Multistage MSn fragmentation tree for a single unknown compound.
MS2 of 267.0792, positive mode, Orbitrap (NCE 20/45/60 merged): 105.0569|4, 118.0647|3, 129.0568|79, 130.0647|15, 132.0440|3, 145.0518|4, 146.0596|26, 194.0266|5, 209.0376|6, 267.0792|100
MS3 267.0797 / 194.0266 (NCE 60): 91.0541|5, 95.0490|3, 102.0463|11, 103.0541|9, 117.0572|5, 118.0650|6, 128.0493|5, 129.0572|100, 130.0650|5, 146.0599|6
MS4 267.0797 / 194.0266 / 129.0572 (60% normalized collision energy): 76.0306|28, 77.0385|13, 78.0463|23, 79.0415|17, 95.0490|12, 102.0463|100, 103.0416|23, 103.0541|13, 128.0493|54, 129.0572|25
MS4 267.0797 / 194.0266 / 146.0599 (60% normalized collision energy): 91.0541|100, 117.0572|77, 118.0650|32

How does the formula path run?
C12H15N2O3S+, minus C3H7NO gives C9H8NO2S+, minus HO2S gives C9H7N+
C12H15N2O3S+, minus C3H7NO gives C9H8NO2S+, minus OS gives C9H8NO+
adduct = [M+H]+
formula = C12H14N2O3S
smiles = COCCNS(=O)(=O)c1cccc2cnccc12
